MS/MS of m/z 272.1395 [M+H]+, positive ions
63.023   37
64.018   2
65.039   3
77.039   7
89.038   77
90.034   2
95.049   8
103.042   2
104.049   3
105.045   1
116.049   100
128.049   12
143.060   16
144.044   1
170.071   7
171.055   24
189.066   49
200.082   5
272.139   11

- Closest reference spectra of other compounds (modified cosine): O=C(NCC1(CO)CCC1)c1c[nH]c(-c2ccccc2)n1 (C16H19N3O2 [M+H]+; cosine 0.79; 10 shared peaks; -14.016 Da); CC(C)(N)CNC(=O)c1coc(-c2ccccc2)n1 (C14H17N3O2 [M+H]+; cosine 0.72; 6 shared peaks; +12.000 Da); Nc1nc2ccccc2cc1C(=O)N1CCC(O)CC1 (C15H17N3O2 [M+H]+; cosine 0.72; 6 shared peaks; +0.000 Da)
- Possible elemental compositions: C15H17N3O2 (+0.5 ppm), C12H21ClF3N (+2.8 ppm), C7H21N5O4S (+2.9 ppm), C10H18ClN7 (+3.7 ppm); 9 CHNOPSFCl formulas within 5 ppm
- What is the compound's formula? C15H17N3O2
- Functional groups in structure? amide; benzene ring; imidazole
- Elucidated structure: CC1(CNC(=O)c2cnc(-c3ccccc3)[nH]2)COC1
- Structure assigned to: N-[(3-methyloxetan-3-yl)methyl]-2-phenyl-1H-imidazole-4-carboxamide
- MS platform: Orbitrap ID-X, MSn scans merged into one pseudo-MS2
- Which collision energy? stepped or merged NCE 20/30/40/60
